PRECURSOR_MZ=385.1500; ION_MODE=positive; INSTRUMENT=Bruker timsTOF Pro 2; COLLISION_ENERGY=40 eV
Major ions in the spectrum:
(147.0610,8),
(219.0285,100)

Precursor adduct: [M+H]+
Which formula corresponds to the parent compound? C20H21FN4OS
SMILES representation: Cc1sc(C(=O)N2CCN(c3cnn(C)c3)CC2)cc1-c1ccc(F)cc1
